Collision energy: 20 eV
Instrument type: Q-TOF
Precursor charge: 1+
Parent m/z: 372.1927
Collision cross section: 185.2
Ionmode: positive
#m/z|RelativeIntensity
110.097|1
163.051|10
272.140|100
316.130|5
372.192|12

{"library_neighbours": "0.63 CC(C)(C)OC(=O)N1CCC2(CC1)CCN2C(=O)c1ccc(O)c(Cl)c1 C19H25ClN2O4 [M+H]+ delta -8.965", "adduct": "[M+H]+", "formula": "C20H25N3O4", "fragments": "316.130 C16H18N3O4+; 272.140 C15H18N3O2+; 163.051 C8H7N2O2+", "smiles": "CC(C)(C)OC(=O)N1CC2CCC(OC(=O)c3cn4ccccc4n3)C2C1"}
